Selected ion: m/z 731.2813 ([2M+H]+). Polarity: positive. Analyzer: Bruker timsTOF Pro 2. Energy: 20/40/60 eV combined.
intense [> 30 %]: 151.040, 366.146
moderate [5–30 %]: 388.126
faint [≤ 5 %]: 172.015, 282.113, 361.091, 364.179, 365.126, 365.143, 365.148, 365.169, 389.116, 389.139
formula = C20H19N3O4
precursor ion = C40H39N6O8+
fragments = 366.146 C20H20N3O4+; 151.040 C8H7O3+
smiles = C(=O)(c1cc(O)ccc1OC)N1Cc2ccccc2CC1c1nnc(C)o1
name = 4-methoxy-3-[3-(5-methyl-1,3,4-oxadiazol-2-yl)-1,2,3,4-tetrahydroisoquinoline-2-carbonyl]phenol
